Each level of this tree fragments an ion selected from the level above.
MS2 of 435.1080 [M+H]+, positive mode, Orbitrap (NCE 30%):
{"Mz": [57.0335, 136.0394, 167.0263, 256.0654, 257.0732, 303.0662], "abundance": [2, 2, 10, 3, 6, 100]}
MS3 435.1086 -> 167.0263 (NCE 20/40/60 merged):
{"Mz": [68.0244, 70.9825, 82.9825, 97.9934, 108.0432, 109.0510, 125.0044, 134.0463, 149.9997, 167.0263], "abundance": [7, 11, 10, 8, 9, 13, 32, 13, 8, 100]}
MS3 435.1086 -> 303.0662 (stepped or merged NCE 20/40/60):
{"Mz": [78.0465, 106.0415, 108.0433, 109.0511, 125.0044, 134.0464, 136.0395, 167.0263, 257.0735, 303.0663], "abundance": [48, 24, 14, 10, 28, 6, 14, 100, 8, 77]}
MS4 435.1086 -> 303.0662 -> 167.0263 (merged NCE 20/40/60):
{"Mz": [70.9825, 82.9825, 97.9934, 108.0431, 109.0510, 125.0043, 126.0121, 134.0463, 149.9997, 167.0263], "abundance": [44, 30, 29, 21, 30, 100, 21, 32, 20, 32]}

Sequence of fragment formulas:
C17H19N6O6S+ -(C5H8O4)-> C12H11N6O2S+
Formula	C17H18N6O6S
Smiles	Nc1nc(SCc2ccc([N+](=O)[O-])cc2)c2ncn(C3OC(CO)C(O)C3O)c2n1
Name	NBTGR
